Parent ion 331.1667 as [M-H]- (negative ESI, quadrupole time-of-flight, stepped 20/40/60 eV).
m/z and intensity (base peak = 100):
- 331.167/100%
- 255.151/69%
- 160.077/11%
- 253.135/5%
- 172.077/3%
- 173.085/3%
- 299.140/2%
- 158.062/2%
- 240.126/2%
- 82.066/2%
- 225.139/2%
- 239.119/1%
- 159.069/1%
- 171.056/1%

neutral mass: 332.1736
candidate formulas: C9H26FN6O4P (+0.8 ppm), C18H24N2O4 (+1.1 ppm), C17H27F2O2P (+6.9 ppm), C10H25FN4O7 (+9.8 ppm); 36 CHNOPSFCl formulas within 10 ppm
formula: C18H24N2O4
smiles: COCC1(C(=O)O)CCCN1Cc1ccc2c(c1)CCC(=O)N2C
